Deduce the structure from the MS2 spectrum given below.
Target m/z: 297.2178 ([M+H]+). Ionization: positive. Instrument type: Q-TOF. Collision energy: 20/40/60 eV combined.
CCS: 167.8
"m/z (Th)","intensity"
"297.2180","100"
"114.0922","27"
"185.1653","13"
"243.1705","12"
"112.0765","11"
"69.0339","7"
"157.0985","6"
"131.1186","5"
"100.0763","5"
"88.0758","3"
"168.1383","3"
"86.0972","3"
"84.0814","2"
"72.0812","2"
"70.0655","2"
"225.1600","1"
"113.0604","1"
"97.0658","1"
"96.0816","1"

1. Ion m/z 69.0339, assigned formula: C4H5O+
2. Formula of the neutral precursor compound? C16H28N2O3
3. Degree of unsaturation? 4
4. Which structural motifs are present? amide, tertiary amine, morpholine
5. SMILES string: CC1OCCC1C(=O)N(CC1CC1)CC1CN(C)CCO1
